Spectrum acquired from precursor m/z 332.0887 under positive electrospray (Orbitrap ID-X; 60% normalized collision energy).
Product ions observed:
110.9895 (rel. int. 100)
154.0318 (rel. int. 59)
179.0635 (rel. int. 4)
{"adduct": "[M+H]+", "formula": "C16H17N3OS2", "smiles": "Cc1nn(CCNC(=O)c2cccs2)c(C)c1-c1ccsc1"}
